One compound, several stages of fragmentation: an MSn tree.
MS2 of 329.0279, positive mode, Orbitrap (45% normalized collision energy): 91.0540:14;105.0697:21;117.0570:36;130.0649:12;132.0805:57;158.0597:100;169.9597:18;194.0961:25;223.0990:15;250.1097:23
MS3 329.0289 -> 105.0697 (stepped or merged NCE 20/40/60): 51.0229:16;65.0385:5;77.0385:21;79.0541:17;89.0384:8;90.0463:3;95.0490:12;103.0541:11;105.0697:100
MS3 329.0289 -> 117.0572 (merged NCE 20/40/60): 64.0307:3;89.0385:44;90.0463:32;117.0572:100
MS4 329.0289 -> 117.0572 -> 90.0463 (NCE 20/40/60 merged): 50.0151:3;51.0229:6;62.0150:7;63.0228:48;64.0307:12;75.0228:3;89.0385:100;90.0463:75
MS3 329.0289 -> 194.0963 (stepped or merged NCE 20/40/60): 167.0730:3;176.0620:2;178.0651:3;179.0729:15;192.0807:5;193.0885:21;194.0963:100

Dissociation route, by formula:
C16H14BrN2O+ -(C8H5BrN2O)-> C8H9+
C16H14BrN2O+ -(C8H7BrNO)-> C8H7N+ -(CHN)-> C7H6+
C16H14BrN2O+ -(C2H2BrNO)-> C14H12N+
Give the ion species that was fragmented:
[M+H]+
What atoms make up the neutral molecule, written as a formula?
C16H13BrN2O
SMILES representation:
c1cc(Br)ccc1N1N=CC(c2ccc(C)cc2)C1=O
